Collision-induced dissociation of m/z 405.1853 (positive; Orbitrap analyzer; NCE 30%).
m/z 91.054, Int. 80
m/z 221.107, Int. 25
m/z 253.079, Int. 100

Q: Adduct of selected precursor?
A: [M+H]+
Q: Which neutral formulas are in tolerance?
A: C22H24N6S (-0.7 ppm), C19H33O5PS (-1.5 ppm), C16H26ClF5N4 (+3.5 ppm); 67 CHNOPSFCl formulas within 5 ppm
Q: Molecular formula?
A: C22H24N6S
Q: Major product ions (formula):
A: 253.079 C15H13N2S+; 221.107 C15H13N2+; 91.054 C7H7+
Q: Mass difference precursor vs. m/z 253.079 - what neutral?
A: C7H12N4
Q: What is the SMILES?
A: n1c(CSc2nnnn2C2CCCCC2)n(Cc2ccccc2)c2ccccc12
